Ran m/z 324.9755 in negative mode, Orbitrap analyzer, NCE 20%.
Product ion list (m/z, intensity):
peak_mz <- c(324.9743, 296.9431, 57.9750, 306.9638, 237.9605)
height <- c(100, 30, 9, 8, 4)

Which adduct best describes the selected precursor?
[M-H]-
What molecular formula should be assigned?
C11H11BrN4OS
What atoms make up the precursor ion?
C11H10BrN4OS-
Fragment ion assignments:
306.9638 C11H8BrN4S-, 296.9431 C9H6BrN4OS-
Hydrogen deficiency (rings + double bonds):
8
Chemical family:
Organosulfur compounds > Thioethers > Aryl thioethers
Can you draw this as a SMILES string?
CCSc1nc(=O)c(-c2cc(Br)ccc2N)n[nH]1
